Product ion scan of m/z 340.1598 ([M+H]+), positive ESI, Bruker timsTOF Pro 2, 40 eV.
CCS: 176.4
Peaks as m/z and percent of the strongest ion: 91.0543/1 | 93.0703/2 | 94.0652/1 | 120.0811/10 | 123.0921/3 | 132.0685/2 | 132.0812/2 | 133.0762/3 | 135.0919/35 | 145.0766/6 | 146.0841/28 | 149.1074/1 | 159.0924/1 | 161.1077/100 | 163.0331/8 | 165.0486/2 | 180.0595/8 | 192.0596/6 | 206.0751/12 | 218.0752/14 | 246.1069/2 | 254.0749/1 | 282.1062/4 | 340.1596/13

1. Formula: C18H21N5S
2. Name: 4-(1-{2,5-dimethylthieno[2,3-d]pyrimidin-4-yl}piperidin-3-yl)-2-methylpyrimidine
3. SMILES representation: Cc1nccc(C2CCCN(c3nc(C)nc4scc(C)c34)C2)n1
